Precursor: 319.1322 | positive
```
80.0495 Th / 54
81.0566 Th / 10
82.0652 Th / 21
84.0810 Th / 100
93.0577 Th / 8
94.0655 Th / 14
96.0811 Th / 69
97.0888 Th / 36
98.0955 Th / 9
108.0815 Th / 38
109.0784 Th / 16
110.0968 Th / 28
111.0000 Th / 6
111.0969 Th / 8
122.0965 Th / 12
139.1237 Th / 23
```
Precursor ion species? [M+H]+. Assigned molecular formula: C16H19ClN4O. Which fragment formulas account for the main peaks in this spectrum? 139.1237 C8H15N2+, 110.0968 C7H12N+, 108.0815 C7H10N+, 97.0888 C6H11N+, 96.0811 C6H10N+, 84.0810 C5H10N+, 82.0652 C5H8N+, 80.0495 C5H6N+. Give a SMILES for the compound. Clc1cccc(-c2noc(CN3CCCC34CCNC4)n2)c1. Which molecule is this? 1-{[3-(3-chlorophenyl)-1,2,4-oxadiazol-5-yl]methyl}-1,7-diazaspiro[4.4]nonane. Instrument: Bruker timsTOF Pro 2. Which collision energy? 60 eV. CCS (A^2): 176.3.
